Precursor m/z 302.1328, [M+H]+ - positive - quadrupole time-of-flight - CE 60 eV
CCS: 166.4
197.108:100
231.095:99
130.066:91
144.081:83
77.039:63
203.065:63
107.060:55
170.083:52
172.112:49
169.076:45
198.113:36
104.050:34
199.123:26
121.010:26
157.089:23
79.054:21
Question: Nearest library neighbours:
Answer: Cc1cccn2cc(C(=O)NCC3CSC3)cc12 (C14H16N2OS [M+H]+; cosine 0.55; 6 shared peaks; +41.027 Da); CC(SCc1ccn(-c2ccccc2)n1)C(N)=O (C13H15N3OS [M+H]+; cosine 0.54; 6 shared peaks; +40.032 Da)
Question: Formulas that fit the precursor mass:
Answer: C10H18F3N3O4 (+1.9 ppm), C16H19N3OS (+2.1 ppm), C9H16FN9S (+7.2 ppm), C10H24ClN3O3S (+9.4 ppm); 34 CHNOPSFCl formulas within 10 ppm
Question: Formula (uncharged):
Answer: C16H19N3OS
Question: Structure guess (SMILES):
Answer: NC(=O)CCSc1nc2c(n1-c1ccccc1)CCCC2
